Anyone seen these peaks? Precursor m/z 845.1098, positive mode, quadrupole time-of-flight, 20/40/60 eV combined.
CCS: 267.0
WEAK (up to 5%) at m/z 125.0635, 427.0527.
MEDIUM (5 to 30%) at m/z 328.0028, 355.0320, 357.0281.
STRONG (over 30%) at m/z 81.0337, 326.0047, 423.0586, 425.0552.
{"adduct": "[2M+H]+", "neutral_mass": "422.0503", "formula": "C19H16ClFN2O4S", "precursor_ion": "C38H33Cl2F2N4O8S2+", "smiles": "CN(c1ccc(F)cc1)S(=O)(=O)c1ccc(Cl)c(C(=O)NCc2ccco2)c1"}
